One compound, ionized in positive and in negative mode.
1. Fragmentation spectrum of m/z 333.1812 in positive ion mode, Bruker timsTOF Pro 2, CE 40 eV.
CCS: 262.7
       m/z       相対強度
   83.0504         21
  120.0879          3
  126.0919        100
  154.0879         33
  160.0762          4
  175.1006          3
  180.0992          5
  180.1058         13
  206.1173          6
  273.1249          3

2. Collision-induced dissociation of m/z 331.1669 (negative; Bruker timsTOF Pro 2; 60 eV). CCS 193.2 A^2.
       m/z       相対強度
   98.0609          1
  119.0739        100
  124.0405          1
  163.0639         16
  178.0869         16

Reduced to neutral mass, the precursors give 332.1739 from 333.1812 as [M+H]+, 332.1742 from 331.1669 as [M-H]-.
- Which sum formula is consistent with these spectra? C18H24N2O4
- Assigned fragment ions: from the [M+H]+ precursor, 206.1173 C12H16NO2+; 160.0762 C10H10NO+; 154.0879 C8H12NO2+; 126.0919 C7H12NO+; 83.0504 C5H7O+
- Best-matching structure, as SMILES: COC(=O)c1cc(NC(=O)C(C)NC(=O)C2CCC2)cc(C)c1C
